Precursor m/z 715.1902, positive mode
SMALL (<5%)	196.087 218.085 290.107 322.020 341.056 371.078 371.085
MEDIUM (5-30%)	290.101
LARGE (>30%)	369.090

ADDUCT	[2M+Na]+
FORMULA	C14H19FN2O5S
PRECURSOR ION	C28H38F2N4NaO10S2+
NAME	ethyl 2-[N-ethyl-1-(4-fluoro-3-methanesulfonamidophenyl)formamido]acetate
SMILES	CCOC(=O)CN(CC)C(=O)c1ccc(F)c(NS(C)(=O)=O)c1
INSTRUMENT	Bruker timsTOF Pro 2
COLLISION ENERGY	60 eV
CCS	245.4
